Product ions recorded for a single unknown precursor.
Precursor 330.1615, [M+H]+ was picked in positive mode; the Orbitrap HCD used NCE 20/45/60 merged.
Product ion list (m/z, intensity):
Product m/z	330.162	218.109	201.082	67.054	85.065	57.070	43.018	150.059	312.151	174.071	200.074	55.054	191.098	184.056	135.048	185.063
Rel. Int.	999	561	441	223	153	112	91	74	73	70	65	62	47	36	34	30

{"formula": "C18H20FN3O2", "smiles": "O=C(Nc1nn(-c2ccc(F)cc2)c2c1CCC2)C1CCOCC1"}
